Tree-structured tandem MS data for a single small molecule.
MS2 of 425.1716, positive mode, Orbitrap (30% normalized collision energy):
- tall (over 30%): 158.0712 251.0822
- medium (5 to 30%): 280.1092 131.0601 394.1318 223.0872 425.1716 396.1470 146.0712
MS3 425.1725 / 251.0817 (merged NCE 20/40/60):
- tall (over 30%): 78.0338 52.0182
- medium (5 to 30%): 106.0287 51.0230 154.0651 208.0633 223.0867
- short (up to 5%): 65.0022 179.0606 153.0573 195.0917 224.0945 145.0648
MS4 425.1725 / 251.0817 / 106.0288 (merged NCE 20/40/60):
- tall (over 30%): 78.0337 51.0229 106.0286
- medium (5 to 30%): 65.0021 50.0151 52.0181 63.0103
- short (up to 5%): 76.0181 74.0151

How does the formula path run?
C24H21N6O2+, minus C9H10N4 gives C15H11N2O2+
- Which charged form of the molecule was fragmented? [M+H]+
- So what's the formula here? C24H20N6O2
- Can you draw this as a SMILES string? Cc1ccc(-c2cc(C(=O)NCc3nncn3-c3ccccc3)c3c(C)noc3n2)cc1
